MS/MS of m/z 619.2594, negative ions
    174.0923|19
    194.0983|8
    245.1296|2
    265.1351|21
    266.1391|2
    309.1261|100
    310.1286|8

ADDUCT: [2M-H]-
FORMULA: C15H19FN2O4
FRAGMENTS: 309.1261 C15H18FN2O4-, 194.0983 C11H13FNO-, 174.0923 C11H12NO-
SMILES: CC(C)CC(=O)Nc1ccc(C(=O)NC(C)C(=O)O)cc1F
INSTRUMENT: Bruker timsTOF Pro 2
COLLISION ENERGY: 20/40/60 eV combined
CCS: 250.0
